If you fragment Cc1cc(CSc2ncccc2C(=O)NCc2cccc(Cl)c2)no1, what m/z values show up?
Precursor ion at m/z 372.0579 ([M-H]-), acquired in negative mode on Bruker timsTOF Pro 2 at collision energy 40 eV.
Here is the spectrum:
(82.0299,6) / (94.0306,3) / (110.0071,100) / (138.0011,4) / (138.0106,4) / (150.9969,3) / (277.0218,30)
